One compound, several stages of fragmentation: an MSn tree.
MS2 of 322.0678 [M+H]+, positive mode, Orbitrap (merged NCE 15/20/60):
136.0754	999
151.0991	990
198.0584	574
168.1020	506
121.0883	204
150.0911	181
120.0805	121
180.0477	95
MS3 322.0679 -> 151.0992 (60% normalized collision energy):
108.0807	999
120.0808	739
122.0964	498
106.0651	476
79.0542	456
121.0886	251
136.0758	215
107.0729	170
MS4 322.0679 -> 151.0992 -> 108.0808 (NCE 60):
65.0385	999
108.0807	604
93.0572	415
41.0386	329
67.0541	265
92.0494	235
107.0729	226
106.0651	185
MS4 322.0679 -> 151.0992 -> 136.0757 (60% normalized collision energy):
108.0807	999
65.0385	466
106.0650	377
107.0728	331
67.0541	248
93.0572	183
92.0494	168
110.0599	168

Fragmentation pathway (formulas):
C14H16N3O2S2+ -(C5H3N2OS2)-> C9H13NO+ -(C2H3O)-> C7H10N+
C14H16N3O2S2+ -(C5H3N2OS2)-> C9H13NO+ -(CH3)-> C8H10NO+
Which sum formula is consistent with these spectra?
C14H15N3O2S2
Predicted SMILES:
COc1c(C)cnc(C[S+]([O-])c2nc3sccc3[nH]2)c1C
